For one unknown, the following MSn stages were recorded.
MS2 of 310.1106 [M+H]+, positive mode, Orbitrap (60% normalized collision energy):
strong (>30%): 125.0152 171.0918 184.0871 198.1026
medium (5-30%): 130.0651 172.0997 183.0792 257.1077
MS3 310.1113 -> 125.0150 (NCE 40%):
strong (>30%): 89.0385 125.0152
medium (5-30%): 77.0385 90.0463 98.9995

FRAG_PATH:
C18H17ClN3+ -(C11H11N3)-> C7H6Cl+
Formula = C18H16ClN3
Smiles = Cc1cc2n(n1)C(c1ccc(Cl)cc1)Nc1c(C)cccc1-2
Name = 5-(4-chlorophenyl)-2,7-dimethyl-5,6-dihydropyrazolo[1,5-c]quinazoline
